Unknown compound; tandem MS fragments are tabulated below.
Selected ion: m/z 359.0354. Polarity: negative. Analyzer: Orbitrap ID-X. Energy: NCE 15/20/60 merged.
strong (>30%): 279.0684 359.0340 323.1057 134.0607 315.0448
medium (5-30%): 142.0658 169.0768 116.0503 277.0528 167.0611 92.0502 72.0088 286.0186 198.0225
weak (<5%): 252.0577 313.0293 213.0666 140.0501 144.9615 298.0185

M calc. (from [M-H]-): 359.0354 + 1.0073 = 360.0427 Da
Filtering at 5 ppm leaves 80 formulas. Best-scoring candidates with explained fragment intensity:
C16H10ClFN4O3 +0.4 ppm, 87%
C9H18ClN4O5PS +0.8 ppm, 88%
C18H14Cl2N2O2 -1.5 ppm, 86%
Coverage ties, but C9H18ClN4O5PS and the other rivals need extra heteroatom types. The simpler C18H14Cl2N2O2 is right (-1.5 ppm; RDBE 12).
Sub-formulas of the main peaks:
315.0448 C17H13Cl2N2-, loss of carbon dioxide (CO2)
279.0684 C17H12ClN2-, loss of CHClO2
169.0768 C11H9N2-, loss of C7H4Cl2O2
142.0658 C10H8N-, loss of C8H5Cl2NO2
116.0503 C8H6N-, loss of C10H7Cl2NO2
The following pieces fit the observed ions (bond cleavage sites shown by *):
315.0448 *C1Cc2c([nH]c3ccccc23)C(c2ccc(Cl)cc2Cl)N1
169.0768 *C1Cc2c([nH]c3ccccc23)C(*)N1
116.0503 *c1[nH]c2ccccc2c1*
The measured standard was GNF-Pf-4188 (C18H14Cl2N2O2), SMILES O=C(O)C1Cc2c([nH]c3ccccc23)C(c2ccc(Cl)cc2Cl)N1.
